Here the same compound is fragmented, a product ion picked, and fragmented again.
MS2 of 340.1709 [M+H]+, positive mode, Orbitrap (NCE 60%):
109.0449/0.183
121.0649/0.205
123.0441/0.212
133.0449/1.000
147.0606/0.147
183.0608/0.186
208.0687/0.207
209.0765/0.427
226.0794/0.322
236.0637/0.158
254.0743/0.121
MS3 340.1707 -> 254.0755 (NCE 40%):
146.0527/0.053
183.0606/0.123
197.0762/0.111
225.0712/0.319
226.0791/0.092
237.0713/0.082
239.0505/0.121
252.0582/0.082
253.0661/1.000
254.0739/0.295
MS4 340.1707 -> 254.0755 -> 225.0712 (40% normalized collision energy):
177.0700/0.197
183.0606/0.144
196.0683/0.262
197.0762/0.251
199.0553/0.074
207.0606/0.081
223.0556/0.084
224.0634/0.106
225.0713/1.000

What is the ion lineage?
C21H23FNO2+ -(C5H12N)-> C16H11FO2+ -(CHO)-> C15H10FO+
Which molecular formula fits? C21H22FNO2. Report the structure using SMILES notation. COc1ccc2c(c1)C(c1ccc(F)cc1)=C(CN1CCCC1)CO2.
